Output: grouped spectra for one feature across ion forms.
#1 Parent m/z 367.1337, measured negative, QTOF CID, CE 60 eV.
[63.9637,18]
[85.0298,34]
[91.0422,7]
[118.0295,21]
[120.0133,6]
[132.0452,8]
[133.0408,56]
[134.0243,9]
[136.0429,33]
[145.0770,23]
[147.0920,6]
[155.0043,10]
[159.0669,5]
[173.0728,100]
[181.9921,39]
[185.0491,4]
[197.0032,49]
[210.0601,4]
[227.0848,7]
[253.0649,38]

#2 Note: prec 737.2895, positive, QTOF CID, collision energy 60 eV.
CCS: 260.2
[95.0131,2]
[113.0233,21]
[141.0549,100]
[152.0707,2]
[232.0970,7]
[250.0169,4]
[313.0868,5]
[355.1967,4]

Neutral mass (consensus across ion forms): 368.1410 from 367.1337 as [M-H]-; 368.1411 from 737.2895 as [2M+H]+
Formula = C17H24N2O5S
Fragments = from the [M-H]- precursor, 253.0649 C11H13N2O3S-; 197.0032 C7H5N2O3S-; 181.9921 C7H4NO3S-; 136.0429 C4H10NO2S-; 85.0298 C4H5O2-
Smiles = CCOC(=O)C1(C(=O)Nc2cccc(S(=O)(=O)NC(C)(C)C)c2)CC1
